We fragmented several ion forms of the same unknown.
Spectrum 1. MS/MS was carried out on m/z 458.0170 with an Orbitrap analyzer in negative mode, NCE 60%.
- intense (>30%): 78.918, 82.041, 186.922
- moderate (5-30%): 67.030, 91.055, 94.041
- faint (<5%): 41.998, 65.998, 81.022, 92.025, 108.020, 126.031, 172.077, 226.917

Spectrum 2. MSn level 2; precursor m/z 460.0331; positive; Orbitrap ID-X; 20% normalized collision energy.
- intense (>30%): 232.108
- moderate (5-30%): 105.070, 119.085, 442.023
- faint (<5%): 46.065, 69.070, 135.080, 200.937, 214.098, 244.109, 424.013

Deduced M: 459.0243 from 458.0170 as [M-H]-, 459.0258 from 460.0331 as [M+H]+.
{"formula": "C20H18BrN3O3S", "fragments": "from the [M+H]+ precursor, 442.023 C20H17BrN3O2S+, 232.108 C12H14N3O2+, 200.937 C7H6BrS+, 105.070 C8H9+", "smiles": "O=C(CSc1ccc(Br)cc1)Nc1cn(CCc2ccccc2)nc1C(=O)O"}
